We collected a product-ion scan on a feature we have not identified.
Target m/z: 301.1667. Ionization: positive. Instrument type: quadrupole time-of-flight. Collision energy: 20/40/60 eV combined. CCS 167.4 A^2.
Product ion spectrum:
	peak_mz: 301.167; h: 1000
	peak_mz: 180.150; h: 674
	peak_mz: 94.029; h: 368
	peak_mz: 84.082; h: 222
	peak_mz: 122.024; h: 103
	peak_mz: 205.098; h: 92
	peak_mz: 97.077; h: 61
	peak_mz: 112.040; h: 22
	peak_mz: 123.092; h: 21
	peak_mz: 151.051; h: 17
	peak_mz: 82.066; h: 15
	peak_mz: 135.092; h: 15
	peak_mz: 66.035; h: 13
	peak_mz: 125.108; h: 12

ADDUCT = [M+H]+
FORMULA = C16H20N4O2
SMILES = CCn1cc(C2CCN(C(=O)c3ncccc3O)CC2)cn1
